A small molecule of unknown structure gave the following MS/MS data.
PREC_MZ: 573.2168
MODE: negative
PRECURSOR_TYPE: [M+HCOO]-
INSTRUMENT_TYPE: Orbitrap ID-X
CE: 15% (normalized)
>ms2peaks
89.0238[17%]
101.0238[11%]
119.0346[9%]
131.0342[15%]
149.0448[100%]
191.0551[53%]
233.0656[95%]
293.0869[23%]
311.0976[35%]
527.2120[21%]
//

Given [M+HCOO]-, one obtains M = 573.2168 - 44.9982 = 528.2186 Da.
Tolerance 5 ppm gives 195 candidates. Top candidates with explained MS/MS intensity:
C22H36N6O5S2 -0.5 ppm, 94%
C23H35F3O10 +0.7 ppm, 94%
C24H39F3O5S2 -1.0 ppm, 100%
C18H33FN6O11 -1.0 ppm, 100%
C25H36O12 -3.9 ppm, 100%
Candidate C25H36O12 preferred (-3.9 ppm, RDBE 8); candidates such as C24H39F3O5S2 achieve the same coverage only with more heteroatom kinds.
Working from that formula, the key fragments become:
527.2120 C25H35O12-, loss of formic acid from the adduct (CH2O2)
311.0976 C11H19O10-, loss of C15H18O4
293.0869 C11H17O9-, loss of C15H20O5
233.0656 C9H13O7-, loss of C17H24O7
191.0551 C7H11O6-, loss of C19H26O8
149.0448 C5H9O5-, loss of C21H28O9
89.0238 C3H5O3-, loss of C23H32O11
Structural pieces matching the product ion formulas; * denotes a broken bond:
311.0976 *OC1OC(CO)C(O)C(O)C1OC1OCC(O)C(O)C1O
293.0869 *C1OC(CO)C(O)C(O)C1OC1OCC(O)C(O)C1O
233.0656 *OC1C(OC(*)CCO)OC(CO)C(O)C1O
191.0551 *C(O)C(*)OC1OCC(O)C(O)C1O
This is Coreoside b (C25H36O12): OCC=CC#CC#CC=CCCC(CCO)OC1OC(CO)C(O)C(O)C1OC1OCC(O)C(O)C1O
